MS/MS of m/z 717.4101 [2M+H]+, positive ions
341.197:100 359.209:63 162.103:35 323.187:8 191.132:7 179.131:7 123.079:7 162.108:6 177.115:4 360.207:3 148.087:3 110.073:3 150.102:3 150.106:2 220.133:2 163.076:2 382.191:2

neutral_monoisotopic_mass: 358.2005. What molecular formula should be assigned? C19H26N4O3. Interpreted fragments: 359.209 C19H27N4O3+; 341.197 C19H25N4O2+; 162.103 C9H12N3+. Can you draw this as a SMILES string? Cc1cc(C)cc(OCC(=O)NCC2CC(c3nncn3C)CC2O)c1. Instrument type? Bruker timsTOF Pro 2. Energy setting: 60 eV. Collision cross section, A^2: 262.4.
